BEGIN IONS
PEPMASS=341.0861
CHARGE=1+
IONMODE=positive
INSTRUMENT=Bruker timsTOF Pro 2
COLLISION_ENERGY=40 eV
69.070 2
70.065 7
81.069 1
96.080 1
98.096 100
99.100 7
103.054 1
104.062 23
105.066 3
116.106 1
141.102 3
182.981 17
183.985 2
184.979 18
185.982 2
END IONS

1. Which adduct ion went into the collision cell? [M+H]+
2. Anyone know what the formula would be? C15H21BrN2O2
3. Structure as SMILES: CC(NC(=O)N1CCCC(C)(O)C1)c1ccc(Br)cc1
